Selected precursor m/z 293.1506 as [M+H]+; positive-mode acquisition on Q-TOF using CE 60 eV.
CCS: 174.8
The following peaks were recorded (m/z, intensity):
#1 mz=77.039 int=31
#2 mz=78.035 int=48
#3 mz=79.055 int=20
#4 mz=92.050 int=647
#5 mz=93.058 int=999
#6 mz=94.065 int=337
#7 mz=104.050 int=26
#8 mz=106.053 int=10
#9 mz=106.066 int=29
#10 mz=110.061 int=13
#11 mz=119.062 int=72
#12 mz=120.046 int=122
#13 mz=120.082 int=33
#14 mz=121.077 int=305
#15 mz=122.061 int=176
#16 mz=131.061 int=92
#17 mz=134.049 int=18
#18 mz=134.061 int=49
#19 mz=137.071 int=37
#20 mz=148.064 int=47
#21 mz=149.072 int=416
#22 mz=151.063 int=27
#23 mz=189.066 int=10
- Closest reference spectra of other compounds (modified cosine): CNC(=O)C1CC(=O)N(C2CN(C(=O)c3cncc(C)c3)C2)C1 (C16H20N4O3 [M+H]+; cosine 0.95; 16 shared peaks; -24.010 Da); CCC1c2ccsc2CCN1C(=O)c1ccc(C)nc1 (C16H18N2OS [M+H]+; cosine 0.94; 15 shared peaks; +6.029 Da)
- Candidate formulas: C8H17F5N6 (-0.6 ppm), C13H25O5P (-2.2 ppm), C15H20N2O4 (+3.5 ppm), C8H17FN8O3 (+8.8 ppm); 24 CHNOPSFCl formulas within 10 ppm
- What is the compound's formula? C15H20N2O4
- What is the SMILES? C(=O)(NCC(C(=O)O)C1CCOCC1)c1ccc(C)nc1
